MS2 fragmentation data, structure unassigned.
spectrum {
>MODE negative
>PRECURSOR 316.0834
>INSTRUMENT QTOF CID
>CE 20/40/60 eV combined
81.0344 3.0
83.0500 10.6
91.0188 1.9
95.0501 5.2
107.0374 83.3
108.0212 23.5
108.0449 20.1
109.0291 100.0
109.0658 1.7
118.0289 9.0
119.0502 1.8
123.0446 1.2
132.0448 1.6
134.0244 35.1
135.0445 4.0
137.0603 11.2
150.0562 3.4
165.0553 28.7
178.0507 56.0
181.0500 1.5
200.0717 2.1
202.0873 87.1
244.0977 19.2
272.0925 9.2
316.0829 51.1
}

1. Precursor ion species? [M-H]-
2. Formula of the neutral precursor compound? C16H15NO6
3. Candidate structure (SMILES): Cc1cc(CNC(=O)C2COc3ccccc3O2)oc1C(=O)O
